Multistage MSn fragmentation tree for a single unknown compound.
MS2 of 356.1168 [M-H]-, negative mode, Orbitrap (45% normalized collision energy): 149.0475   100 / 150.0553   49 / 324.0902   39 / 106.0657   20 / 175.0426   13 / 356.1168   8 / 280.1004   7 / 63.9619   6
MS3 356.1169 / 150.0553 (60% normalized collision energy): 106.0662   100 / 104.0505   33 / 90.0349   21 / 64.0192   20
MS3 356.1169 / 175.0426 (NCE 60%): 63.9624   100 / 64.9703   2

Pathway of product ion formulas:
C16H22NO6S-, minus C8H14O4S gives C8H8NO2-
C16H22NO6S-, minus C9H11NO3 gives C7H11O3S-
Question: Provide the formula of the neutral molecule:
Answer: C16H23NO6S
Question: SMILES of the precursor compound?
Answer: COC(CS(=O)(=O)Nc1ccc(C(=O)O)cc1C)C1CCOCC1
